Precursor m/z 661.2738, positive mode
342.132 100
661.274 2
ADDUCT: [2M+Na]+
FORMULA: C17H21NO5
RDBE: 8
INSTRUMENT: Bruker timsTOF Pro 2
COLLISION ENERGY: stepped 20/40/60 eV
CCS: 261.9
